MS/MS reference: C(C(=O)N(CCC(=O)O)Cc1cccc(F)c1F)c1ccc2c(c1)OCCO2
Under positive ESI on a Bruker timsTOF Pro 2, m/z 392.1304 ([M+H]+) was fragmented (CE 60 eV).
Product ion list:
77.039:130 91.055:63 93.071:59 105.034:79 121.066:111 123.045:204 127.037:909[C7H5F2+] 149.061:999
Ion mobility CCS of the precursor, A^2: 189.0
